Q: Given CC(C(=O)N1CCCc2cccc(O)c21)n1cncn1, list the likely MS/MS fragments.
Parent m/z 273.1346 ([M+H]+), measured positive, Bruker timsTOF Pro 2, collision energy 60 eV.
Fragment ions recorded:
ABUNDANT (above 30% of base peak): m/z 160.0768 148.0768 146.0608 133.0532 130.0660 104.0503 103.0550 77.0389 70.0405
LESS ABUNDANT (5-30%): m/z 132.0815 132.0462 131.0498 120.0819 117.0579 107.0496 106.0663 105.0704 105.0577 91.0549 79.0546
